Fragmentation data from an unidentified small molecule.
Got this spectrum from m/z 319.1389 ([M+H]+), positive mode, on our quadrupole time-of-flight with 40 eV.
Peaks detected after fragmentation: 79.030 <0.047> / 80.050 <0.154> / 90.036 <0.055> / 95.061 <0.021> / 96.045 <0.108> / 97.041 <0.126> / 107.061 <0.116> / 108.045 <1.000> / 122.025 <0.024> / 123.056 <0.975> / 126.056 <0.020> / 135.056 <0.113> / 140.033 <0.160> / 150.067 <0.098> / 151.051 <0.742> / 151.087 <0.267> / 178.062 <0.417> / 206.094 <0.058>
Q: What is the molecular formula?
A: C13H17F3N4O2
Q: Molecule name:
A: 4-ethoxy-N-methyl-N-(2,2,2-trifluoroethyl)-5H,6H,7H,8H-pyrido[4,3-d]pyrimidine-6-carboxamide
Q: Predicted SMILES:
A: CCOc1ncnc2c1CN(C(=O)N(C)CC(F)(F)F)CC2
